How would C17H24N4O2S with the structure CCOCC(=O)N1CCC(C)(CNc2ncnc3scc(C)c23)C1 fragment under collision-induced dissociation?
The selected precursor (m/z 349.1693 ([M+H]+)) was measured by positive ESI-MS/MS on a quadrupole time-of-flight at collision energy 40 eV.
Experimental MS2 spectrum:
349.170 : 58;
263.133 : 11;
246.106 : 13;
232.091 : 23;
178.044 : 100;
166.044 : 48;
110.097 : 18;
98.097 : 16
